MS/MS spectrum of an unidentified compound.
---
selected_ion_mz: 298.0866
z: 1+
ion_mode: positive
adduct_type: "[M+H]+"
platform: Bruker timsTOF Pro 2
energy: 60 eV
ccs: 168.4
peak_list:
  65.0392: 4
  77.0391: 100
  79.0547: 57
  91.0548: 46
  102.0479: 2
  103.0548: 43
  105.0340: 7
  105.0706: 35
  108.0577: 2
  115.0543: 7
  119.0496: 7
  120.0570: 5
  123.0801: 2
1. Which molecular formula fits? C12H15N3O4S
2. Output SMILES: COc1c(C)cc(S(=O)(=O)Nc2nnc(C)o2)cc1C
